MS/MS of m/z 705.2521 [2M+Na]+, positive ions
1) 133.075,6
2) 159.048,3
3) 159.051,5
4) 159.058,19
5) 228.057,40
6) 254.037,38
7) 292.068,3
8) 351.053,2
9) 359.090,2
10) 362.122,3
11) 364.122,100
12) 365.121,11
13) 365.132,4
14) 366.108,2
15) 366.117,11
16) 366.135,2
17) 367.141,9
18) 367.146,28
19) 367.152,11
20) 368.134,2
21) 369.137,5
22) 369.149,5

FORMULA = C17H19N5OS
FRAGMENTS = 254.037 C11H9N3NaOS+, 228.057 C10H11N3NaS+, 133.075 C6H10N2Na+
SMILES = Cc1ccc(Cc2nnc(NC(=O)NC3CCCC3C#N)s2)cc1
INSTRUMENT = Bruker timsTOF Pro 2
COLLISION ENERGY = 40 eV
CCS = 252.3
